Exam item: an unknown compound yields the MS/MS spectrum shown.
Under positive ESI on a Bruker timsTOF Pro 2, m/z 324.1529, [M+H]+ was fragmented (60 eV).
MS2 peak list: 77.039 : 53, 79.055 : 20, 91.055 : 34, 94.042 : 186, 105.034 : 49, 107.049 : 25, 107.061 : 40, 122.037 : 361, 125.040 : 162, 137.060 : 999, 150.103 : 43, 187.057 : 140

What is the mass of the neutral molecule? 323.1445
Parent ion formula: C16H20F2N3O2+
Interpreted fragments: 187.057 C9H9F2O2+; 150.103 C8H12N3+; 137.060 C8H9O2+; 125.040 C7H6FO+; 91.055 C7H7+
The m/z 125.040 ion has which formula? C7H6FO+
Which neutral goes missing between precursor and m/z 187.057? C7H11N3
Substructure-indicative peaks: 107.049 = hydroxybenzyl, 91.055 = benzyl/tropylium
Deduce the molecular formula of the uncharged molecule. C16H19F2N3O2
Unsaturation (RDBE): 8
Which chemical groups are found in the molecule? methoxy; aniline nitrogen; benzene ring; pyrimidine
Enter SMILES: COc1ccc(CN(C)c2nc(C)cc(C)n2)cc1OC(F)F
